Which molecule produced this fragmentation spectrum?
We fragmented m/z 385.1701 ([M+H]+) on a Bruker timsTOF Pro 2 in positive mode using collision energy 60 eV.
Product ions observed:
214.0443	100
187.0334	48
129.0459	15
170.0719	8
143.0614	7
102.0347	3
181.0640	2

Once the [M+H]+ adduct is accounted for, M = 385.1701 - 1.0073 = 384.1628 Da.
Mass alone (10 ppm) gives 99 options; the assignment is C20H24N4O2S, error +2.2 ppm, RDBE 11.
Can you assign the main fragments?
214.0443 C11H8N3S+, loss of C9H17NO2
170.0719 C10H8N3+, loss of C10H17NO2S
143.0614 C9H7N2+, loss of C11H18N2O2S
129.0459 C8H5N2+, loss of C12H20N2O2S
Fragments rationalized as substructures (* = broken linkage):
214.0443 *Cn1c(-c2cscn2)nc2ccccc21
129.0459 *Cn1c(*)nc2ccccc21
The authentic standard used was N-methyl-N-[2-(oxan-4-yl)ethyl]-2-[2-(1,3-thiazol-4-yl)-1H-1,3-benzodiazol-1-yl]acetamide, C20H24N4O2S, SMILES CN(CCC1CCOCC1)C(=O)Cn1c(-c2cscn2)nc2ccccc21.
